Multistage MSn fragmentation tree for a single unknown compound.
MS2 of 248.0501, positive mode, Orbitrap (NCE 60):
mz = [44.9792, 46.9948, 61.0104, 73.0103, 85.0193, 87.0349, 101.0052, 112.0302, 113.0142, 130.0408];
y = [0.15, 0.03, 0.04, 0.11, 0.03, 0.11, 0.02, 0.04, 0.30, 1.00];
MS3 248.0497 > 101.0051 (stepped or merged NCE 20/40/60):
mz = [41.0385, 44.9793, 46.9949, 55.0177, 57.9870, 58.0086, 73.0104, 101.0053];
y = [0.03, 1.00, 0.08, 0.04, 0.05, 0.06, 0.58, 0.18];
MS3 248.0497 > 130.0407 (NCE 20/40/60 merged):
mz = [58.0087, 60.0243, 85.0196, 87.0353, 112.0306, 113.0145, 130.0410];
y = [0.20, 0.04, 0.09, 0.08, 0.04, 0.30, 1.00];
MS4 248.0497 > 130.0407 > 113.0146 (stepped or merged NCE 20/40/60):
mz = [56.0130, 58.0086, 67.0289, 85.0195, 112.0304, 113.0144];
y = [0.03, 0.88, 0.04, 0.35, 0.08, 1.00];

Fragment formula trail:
C8H11FN3O3S+ -(C4H6FN3O2)-> C4H5OS+
C8H11FN3O3S+ -(C4H6O2S)-> C4H5FN3O+ -(H3N)-> C4H2FN2O+
{"adduct": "[M+H]+", "formula": "C8H10FN3O3S", "class": "Nucleosides, nucleotides, and analogues > Nucleoside and nucleotide analogues > 3-thia pyrimidine nucleosides", "name": "Emtricitabine", "smiles": "Nc1nc(=O)n(C2CSC(CO)O2)cc1F"}
